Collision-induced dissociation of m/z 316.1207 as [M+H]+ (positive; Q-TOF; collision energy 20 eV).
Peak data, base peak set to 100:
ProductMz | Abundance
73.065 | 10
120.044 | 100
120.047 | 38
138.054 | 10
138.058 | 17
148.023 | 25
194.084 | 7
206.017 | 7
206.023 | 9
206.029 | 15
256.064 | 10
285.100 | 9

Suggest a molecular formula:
C14H21NO5S
Interpreted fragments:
285.100 C13H19NO4S+; 256.064 C11H14NO4S+; 138.054 C7H8NO2+; 120.044 C7H6NO+; 73.065 C4H9O+
Neutral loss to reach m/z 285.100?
CH3O
Structure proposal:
CCCOC(=O)c1ccc(NS(=O)(=O)CC(C)OC)cc1
